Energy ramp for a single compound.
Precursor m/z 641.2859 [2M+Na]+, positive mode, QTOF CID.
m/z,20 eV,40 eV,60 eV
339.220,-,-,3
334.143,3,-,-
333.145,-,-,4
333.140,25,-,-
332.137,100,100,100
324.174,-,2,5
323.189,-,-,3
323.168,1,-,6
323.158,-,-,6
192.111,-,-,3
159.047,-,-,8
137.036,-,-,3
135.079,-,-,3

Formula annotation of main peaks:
332.137 C18H19N3NaO2+
Composition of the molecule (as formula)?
C18H19N3O2
Deduced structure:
Cc1ccc2oc(C(=O)N3CCCC3c3cnn(C)c3)cc2c1
